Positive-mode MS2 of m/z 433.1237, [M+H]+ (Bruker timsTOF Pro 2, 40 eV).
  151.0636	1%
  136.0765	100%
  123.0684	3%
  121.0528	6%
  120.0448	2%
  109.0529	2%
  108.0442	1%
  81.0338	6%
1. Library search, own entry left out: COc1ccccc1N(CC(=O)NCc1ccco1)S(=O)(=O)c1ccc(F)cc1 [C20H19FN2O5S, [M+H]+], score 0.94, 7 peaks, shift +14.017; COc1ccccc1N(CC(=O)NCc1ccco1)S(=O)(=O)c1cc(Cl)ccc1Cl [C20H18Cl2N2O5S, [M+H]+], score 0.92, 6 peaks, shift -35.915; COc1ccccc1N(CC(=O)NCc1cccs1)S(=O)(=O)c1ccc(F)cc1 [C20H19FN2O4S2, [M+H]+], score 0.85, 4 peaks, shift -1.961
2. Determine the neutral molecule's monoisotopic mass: 432.1155
3. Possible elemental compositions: C21H21FN2O5S (+2.1 ppm), C13H16F3N10O2P (+3.9 ppm), C15H21ClF4N4O4 (-5.4 ppm), C26H21FO3S (-7.2 ppm), C18H22ClF5O4 (+8.7 ppm); 278 CHNOPSFCl formulas within 10 ppm
4. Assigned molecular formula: C21H21FN2O5S
5. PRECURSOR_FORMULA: C21H22FN2O5S+
6. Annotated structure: COc1ccccc1N(CC(=O)N(C)Cc1ccco1)S(=O)(=O)c1ccc(F)cc1
